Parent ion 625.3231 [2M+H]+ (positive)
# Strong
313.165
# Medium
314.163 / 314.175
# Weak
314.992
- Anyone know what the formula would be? C17H20N4O2
- Instrument: Bruker timsTOF Pro 2
- Collision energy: 20 eV
- CCS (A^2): 239.7
